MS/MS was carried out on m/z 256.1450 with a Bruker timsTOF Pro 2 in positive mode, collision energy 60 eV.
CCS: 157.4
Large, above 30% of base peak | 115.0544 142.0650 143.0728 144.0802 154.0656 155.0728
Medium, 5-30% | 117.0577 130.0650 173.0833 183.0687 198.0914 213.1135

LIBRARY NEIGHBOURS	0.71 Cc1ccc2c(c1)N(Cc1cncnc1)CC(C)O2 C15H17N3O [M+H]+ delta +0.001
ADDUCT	[M+H]+
NEUTRAL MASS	255.1372
FORMULA	C15H17N3O
FRAGMENTS	144.0802 C10H10N+, 143.0728 C10H9N+, 142.0650 C10H8N+, 130.0650 C9H8N+, 117.0577 C8H7N+, 115.0544 C9H7+
GROUPS	aniline nitrogen; benzene ring; pyrimidine
SMILES	Cc1ccc2c(c1)OC(C)CN2Cc1cncnc1
